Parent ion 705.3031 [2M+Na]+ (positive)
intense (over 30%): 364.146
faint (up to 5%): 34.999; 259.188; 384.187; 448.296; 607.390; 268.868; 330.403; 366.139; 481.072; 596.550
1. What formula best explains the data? C19H23N3OS
2. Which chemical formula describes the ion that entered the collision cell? C38H46N6NaO2S2+
3. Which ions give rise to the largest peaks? 364.146 C19H23N3NaOS+
4. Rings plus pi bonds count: 10
5. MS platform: Bruker timsTOF Pro 2
6. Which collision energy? 60 eV
7. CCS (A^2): 284.5
